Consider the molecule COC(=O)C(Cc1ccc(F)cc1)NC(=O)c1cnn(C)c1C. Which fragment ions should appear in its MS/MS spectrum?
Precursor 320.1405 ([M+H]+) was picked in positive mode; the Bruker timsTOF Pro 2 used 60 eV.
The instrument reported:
     Mass Intensity
===================
 123.0560       100
  96.0684        97
 146.0405        45
  97.0764        36
 109.0454        33
  95.0605        32
 121.0456        17
 101.0392        15
 126.0344        12
 118.0653        12
  91.0549        11
 138.0720         9
  82.0290         8
 137.0639         7
 136.0561         6
 139.0564         6
CCS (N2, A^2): 178.8
